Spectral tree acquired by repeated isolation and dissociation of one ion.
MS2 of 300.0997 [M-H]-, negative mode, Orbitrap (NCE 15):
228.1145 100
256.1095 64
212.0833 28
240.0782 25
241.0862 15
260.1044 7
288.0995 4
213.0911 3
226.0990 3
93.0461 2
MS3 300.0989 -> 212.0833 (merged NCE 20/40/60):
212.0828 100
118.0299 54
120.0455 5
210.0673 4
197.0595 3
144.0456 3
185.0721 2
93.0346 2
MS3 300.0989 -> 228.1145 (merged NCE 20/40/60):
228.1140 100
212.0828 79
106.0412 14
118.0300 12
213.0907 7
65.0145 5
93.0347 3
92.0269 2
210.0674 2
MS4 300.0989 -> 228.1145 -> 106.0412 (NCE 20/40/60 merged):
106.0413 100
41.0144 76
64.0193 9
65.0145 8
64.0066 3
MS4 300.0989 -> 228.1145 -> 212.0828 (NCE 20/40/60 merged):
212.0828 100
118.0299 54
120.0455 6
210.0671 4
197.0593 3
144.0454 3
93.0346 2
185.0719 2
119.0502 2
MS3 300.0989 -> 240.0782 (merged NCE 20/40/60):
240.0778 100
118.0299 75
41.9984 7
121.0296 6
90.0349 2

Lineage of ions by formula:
C15H14N3O4- -(C3H4O3)-> C12H10N3O-
C15H14N3O4- -(C2O3)-> C13H14N3O- -(C8H10O)-> C5H4N3-
C15H14N3O4- -(C2O3)-> C13H14N3O- -(CH4)-> C12H10N3O-
C15H14N3O4- -(C2H4O2)-> C13H10N3O2-
Elemental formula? C15H15N3O4
Structure, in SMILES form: COc1ccc(C(NC(=O)c2cc(C)ncn2)C(=O)O)cc1
